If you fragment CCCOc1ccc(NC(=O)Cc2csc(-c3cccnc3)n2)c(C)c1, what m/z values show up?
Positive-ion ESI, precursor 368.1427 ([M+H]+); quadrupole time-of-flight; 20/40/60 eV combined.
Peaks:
>30%:
175.0329 [C9H7N2S+],203.0278 [C10H7N2OS+],368.1435 [C20H22N3O2S+]
5-30%:
70.9952,105.0450,123.0682 [C7H9NO+],124.0759 [C7H10NO+],166.1231 [C10H16NO+],177.0337,350.1327 [C20H20N3OS+]
<5%:
107.0495 [C7H7O+],109.0526,122.0603 [C7H8NO+],131.0609,205.0249
